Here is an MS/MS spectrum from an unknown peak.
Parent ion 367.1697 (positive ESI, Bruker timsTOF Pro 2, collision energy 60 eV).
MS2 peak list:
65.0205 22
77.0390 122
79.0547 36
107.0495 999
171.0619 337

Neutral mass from [M+H]+: 367.1697 - 1.0073 = 366.1624 Da.
Mass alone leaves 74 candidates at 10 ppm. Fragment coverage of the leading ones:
C18H23F5O2 +1.6 ppm, 100%
C16H20F2N6O2 +2.3 ppm, 100%
C21H22F4O +4.8 ppm, 100%
C20H24F2O4 -5.0 ppm, 100%
C16H20F2N6O2 or C18H23F5O2? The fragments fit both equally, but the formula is C16H20F2N6O2 (+2.3 ppm, RDBE 9).
With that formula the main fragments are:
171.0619 C9H9F2O+, loss of C7H12N6O
107.0495 C7H7O+, loss of C9H14F2N6O; hydroxybenzyl
79.0547 C6H7+, loss of C10H14F2N6O2
77.0390 C6H5+, loss of C10H16F2N6O2; phenyl
Parts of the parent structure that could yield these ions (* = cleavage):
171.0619 *Cc1ccc(OCC(F)F)cc1
79.0547 *c1ccc(*)cc1
77.0390 *c1ccc(*)cc1
Best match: O=C(Cn1cnnn1)N1CCN(Cc2ccc(OCC(F)F)cc2)CC1 [C16H20F2N6O2]
